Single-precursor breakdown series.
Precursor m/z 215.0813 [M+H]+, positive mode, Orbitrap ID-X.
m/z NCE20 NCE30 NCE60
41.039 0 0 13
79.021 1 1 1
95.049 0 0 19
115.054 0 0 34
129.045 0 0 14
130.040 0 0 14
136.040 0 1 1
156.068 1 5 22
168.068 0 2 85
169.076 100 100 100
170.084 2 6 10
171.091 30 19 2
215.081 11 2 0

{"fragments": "171.091 C11H11N2+; 169.076 C11H9N2+; 168.068 C11H8N2+; 156.068 C10H8N2+; 129.045 C8H5N2+; 41.039 C3H5+", "formula": "C12H10N2O2", "smiles": "O=C(O)c1nc2ccccc2nc1C1CC1"}
